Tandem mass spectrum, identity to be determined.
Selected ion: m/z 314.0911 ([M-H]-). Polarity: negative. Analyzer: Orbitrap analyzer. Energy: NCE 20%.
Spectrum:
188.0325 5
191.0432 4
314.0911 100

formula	C17H12F3N3
smiles	FC(F)(F)c1cccc(Nc2ccc(-c3ccccc3)nn2)c1
name	N-(6-phenyl-3-pyridazinyl)-N-[3-(trifluoromethyl)phenyl]amine
